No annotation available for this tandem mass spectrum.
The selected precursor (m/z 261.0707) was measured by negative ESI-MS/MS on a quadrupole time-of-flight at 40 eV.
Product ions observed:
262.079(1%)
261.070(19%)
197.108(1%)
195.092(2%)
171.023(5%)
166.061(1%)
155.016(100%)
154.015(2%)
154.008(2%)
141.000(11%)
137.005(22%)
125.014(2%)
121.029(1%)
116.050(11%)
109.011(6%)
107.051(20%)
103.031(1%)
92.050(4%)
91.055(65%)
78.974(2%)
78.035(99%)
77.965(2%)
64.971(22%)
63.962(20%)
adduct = [M-H]-
formula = C13H14N2O2S
smiles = Cc1ccccc1S(=O)(=O)NCc1cccnc1
name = 2-methyl-N-[(pyridin-3-yl)methyl]benzene-1-sulfonamide
